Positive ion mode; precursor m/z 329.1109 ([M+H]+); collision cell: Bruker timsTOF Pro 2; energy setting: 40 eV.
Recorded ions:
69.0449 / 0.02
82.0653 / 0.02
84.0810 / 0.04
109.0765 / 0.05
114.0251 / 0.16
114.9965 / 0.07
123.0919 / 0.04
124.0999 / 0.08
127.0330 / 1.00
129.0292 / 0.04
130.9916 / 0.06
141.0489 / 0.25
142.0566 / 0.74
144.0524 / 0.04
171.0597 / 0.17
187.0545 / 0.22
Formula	C13H20N4O2S2
Smiles	CC(C)Cn1cnc(S(=O)(=O)Nc2nc(C(C)C)cs2)c1
